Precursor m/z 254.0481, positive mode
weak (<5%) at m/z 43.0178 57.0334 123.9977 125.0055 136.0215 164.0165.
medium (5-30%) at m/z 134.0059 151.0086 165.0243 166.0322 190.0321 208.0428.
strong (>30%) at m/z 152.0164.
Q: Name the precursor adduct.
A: [M+H]+
Q: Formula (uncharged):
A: C11H11NO4S
Q: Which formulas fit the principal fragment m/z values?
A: 208.0428 C10H10NO2S+; 190.0321 C10H8NOS+; 166.0322 C8H8NOS+; 165.0243 C8H7NOS+; 152.0164 C7H6NOS+; 151.0086 C7H5NOS+; 134.0059 C7H4NS+; 57.0334 C3H5O+
Q: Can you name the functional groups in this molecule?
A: carboxylic acid, alcohol, pyridine, thiophene
Q: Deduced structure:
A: CC(O)(Cn1ccc2sccc2c1=O)C(=O)O
Q: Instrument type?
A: Orbitrap ID-X
Q: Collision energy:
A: NCE 60
